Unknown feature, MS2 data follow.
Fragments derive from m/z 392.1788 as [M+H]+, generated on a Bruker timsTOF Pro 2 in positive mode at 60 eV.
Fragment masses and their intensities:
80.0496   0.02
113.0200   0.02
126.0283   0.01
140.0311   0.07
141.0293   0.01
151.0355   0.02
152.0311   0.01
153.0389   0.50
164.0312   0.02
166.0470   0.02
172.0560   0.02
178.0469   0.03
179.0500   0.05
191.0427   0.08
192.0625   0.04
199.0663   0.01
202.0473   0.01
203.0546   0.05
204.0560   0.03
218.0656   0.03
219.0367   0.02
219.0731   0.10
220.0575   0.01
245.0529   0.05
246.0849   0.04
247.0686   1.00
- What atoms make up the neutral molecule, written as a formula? C20H23F2N3O3
- Inferred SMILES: O=C(NC(CO)C1CCOCC1)c1nn(-c2cccc(F)c2F)c2c1CCC2
- Compound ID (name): 1-(2,3-difluorophenyl)-N-[2-hydroxy-1-(oxan-4-yl)ethyl]-1H,4H,5H,6H-cyclopenta[c]pyrazole-3-carboxamide
